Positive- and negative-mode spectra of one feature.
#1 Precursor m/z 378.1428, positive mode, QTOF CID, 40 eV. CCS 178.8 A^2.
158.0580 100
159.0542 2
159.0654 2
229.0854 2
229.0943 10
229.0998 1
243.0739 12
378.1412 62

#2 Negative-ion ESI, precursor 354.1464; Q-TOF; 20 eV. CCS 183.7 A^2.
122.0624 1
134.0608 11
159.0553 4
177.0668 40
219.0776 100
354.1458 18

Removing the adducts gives 355.1536 from 378.1428 as [M+Na]+; 355.1537 from 354.1464 as [M-H]-.
MolecularFormula: C19H21N3O4
Exercise: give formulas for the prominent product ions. from the [M+Na]+ precursor, 243.0739 C11H12N2NaO3+; 229.0943 C11H14N2NaO2+; 158.0580 C8H9NNaO+
Write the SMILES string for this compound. c1(=O)[nH]c(C)cc(C)c1CNC(=O)C1CN(C(C)=O)c2ccccc2O1
